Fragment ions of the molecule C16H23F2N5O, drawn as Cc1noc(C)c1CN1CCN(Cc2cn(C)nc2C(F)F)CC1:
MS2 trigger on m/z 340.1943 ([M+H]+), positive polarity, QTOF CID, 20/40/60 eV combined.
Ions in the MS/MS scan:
over 30% | 340.195	145.058
5 to 30% | 231.142	229.127	110.061	68.050
up to 5% | 300.183	95.061
